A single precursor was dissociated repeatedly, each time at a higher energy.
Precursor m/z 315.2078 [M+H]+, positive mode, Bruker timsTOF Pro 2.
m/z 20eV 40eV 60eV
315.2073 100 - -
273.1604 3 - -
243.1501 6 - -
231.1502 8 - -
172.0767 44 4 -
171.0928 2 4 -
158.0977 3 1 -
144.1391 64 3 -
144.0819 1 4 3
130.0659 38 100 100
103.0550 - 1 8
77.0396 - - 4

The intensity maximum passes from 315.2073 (C19H27N2O2+) at low energy to 130.0659 (C9H8N+) at high energy.
Question: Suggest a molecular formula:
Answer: C19H26N2O2
Question: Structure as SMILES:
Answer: CC(C)N(C(=O)CCc1ccc2[nH]ccc2c1)C1CCOCC1
